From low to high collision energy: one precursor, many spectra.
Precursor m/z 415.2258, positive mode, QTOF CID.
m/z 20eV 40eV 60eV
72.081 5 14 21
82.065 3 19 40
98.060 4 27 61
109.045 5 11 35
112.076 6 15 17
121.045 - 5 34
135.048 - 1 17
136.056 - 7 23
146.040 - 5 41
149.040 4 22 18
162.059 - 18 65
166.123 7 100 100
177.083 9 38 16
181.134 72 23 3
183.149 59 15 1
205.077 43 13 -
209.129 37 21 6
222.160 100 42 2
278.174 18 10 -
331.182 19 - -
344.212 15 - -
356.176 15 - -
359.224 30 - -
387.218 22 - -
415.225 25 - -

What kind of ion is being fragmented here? [M+H]+
Write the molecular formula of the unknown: C21H27FN6O2
Structure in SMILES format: C1(C(=O)N2CCCC2)CCN(C(=O)C(Cc2ccc(F)cc2)n2nnnc2C)CC1
